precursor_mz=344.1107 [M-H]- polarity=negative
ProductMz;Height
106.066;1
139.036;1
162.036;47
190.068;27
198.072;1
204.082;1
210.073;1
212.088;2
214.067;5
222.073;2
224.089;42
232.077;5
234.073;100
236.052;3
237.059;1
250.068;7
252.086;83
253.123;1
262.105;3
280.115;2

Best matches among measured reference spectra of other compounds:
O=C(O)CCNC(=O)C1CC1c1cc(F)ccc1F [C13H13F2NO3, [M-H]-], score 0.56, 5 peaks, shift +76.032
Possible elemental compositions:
C19H17F2NO3 (+0.9 ppm), C14H17F6NO2 (+4.7 ppm), C16H21F2NO3S (-8.8 ppm); 67 CHNOPSFCl formulas within 10 ppm
Anyone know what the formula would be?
C19H17F2NO3
For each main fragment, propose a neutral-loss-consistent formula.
262.105 C15H14F2NO-, 250.068 C16H9FNO-, 190.068 C11H9FNO-, 162.036 C9H5FNO-
Total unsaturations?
11
Translate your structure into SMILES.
Cc1ccc(C(=O)O)cc1NC(=O)C1(c2ccc(F)cc2F)CCC1
Instrument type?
Bruker timsTOF Pro 2
CE:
40 eV
Collision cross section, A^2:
175.2
